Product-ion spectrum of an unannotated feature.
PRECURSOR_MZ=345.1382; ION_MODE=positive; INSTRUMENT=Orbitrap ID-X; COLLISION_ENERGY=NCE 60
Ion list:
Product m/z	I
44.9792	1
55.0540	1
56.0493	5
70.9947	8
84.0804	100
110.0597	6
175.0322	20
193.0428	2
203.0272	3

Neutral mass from [M+H]+: 345.1382 - 1.0073 = 344.1309 Da.
Formula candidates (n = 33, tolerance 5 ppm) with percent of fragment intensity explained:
C9H22ClFN8OS -0.2 ppm, 99%
C17H20N4O2S +0.7 ppm, 100%
C14H21FN4O3S -2.7 ppm, 98%
Consensus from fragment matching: C17H20N4O2S (+0.7 ppm error, RDBE 10).
Sub-formulas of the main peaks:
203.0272 C10H7N2OS+, loss of C7H14N2O
175.0322 C9H7N2S+, loss of C8H14N2O2
110.0597 C6H8NO+, loss of C11H13N3OS
84.0804 C5H10N+, loss of C12H11N3O2S; tetrahydropyridinium (piperidine type)
56.0493 C3H6N+, loss of C14H15N3O2S
The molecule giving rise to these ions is CNC(=O)C1CCCCN1C(=O)Cc1csc(-c2cccnc2)n1 (C17H20N4O2S).
